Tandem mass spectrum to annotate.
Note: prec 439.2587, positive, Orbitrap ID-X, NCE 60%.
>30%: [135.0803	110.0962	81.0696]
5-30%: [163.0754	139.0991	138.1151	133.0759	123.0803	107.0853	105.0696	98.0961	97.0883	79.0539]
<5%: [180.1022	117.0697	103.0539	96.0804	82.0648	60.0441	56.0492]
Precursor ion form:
[M+H]+
Formula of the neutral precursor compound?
C26H34N2O4
Connectivity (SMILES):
Cc1ccc(C)c(OCC(=O)NC2CCCCC2NC(=O)COc2cc(C)ccc2C)c1
